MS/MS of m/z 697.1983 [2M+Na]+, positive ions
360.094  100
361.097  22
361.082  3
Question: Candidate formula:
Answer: C16H14F3N3O2
Question: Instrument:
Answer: Bruker timsTOF Pro 2
Question: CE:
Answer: stepped 20/40/60 eV
Question: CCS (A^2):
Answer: 243.0
